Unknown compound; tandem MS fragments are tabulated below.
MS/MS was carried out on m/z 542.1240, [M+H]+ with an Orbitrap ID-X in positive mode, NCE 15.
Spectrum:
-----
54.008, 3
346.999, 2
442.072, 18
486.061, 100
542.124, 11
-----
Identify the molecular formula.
C27H26BrF2N3O2
Please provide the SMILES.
CC(C)(C)OC(=O)N1CC2(CC2)CC1c1ncc(-c2ccc3c(c2)C(F)(F)c2cc(Br)ccc2-3)[nH]1
